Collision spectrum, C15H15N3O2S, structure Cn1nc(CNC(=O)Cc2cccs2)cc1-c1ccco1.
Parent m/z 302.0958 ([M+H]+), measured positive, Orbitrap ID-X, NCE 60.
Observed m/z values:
161.071 999
120.044 70
62.018 55
97.010 44
92.049 40
65.038 25
118.041 21
